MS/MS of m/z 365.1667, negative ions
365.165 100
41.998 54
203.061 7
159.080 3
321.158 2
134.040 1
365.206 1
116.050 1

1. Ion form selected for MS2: [M-H]-
2. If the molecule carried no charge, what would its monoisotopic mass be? 366.1744
3. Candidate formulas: C22H23FN2O2 (-1.0 ppm), C13H25F2N6O2P (-1.3 ppm), C10H26N10OS2 (+2.0 ppm), C23H27O2P (-2.4 ppm), C16H28ClFN2O4 (+5.0 ppm); 32 CHNOPSFCl formulas within 5 ppm
4. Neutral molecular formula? C22H23FN2O2
5. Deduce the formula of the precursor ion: C22H22FN2O2-
6. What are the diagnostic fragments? 41.998 = cyanate
7. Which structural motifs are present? amide, benzene ring, indole, aryl fluoride
8. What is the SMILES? O=C(NCCc1c[nH]c2ccc(F)cc12)C1(c2ccccc2)CCOCC1
9. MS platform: Orbitrap ID-X
10. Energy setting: stepped or merged NCE 20/45/60
